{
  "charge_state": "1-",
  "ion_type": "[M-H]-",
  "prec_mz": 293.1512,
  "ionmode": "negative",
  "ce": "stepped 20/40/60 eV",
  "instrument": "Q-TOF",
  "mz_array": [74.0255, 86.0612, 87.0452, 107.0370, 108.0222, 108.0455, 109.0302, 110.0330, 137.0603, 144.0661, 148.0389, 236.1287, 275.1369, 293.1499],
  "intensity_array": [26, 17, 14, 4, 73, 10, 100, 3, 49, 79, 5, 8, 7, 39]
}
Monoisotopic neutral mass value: 294.1580. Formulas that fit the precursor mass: C15H22N2O4 (+1.8 ppm), C8H19F5N6 (-2.2 ppm), C18H21F3 (-3.6 ppm), C13H19FN6O (-6.7 ppm), C14H25F2O2P (+8.3 ppm); 21 CHNOPSFCl formulas within 10 ppm. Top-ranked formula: C15H22N2O4. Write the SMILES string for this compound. CCOc1ccccc1OCC(=O)NCC(C)(C)C(N)=O.
